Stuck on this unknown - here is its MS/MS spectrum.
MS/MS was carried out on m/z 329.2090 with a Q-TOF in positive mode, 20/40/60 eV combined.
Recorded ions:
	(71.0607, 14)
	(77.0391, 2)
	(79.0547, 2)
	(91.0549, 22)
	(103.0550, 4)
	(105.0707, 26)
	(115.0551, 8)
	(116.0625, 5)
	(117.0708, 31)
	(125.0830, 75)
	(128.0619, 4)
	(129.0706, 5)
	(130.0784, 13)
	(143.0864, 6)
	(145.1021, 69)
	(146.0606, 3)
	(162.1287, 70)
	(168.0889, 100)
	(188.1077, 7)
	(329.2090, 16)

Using [M+H]+, the arithmetic 329.2090 - 1.0073 gives 328.2017 Da for M.
26 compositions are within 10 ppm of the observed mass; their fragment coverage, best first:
C17H24N6O +1.7 ppm, 100%
C14H25FN6O2 -1.8 ppm, 94%
C14H28N6OS -8.6 ppm, 93%
Taking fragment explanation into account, C17H24N6O ranks highest (+1.7 ppm; RDBE 9).
MS2 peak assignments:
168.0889 C6H10N5O+, loss of C11H15N
162.1287 C11H16N+, loss of C6H9N5O
145.1021 C11H13+, loss of C6H12N6O
125.0830 C5H9N4+, loss of C12H16N2O
117.0708 C9H9+, loss of C8H16N6O
105.0707 C8H9+, loss of C9H16N6O
91.0549 C7H7+, loss of C10H18N6O; benzyl/tropylium
Candidate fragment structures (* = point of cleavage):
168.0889 *C(=O)NCc1nnc(N(C)C)[nH]1
162.1287 *N1Cc2ccccc2CC1CC
145.1021 *Cc1ccccc1CC(*)CC
125.0830 *Cc1nnc(N(C)C)[nH]1
Assigned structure CCC1Cc2ccccc2CN1C(=O)NCc1nnc(N(C)C)[nH]1; molecular formula C17H24N6O.
